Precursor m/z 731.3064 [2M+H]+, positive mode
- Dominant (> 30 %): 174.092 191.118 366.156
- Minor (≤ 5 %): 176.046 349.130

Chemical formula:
C19H19N5O3
Annotated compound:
4-hydroxy-1-methyl-N-{[3-(2-oxopyrrolidin-1-yl)phenyl]methyl}-1H-pyrazolo[3,4-b]pyridine-5-carboxamide
Canonical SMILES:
Cn1ncc2c(O)c(C(=O)NCc3cccc(N4CCCC4=O)c3)cnc21
MS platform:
Bruker timsTOF Pro 2
CE:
stepped 20/40/60 eV
CCS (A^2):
255.0
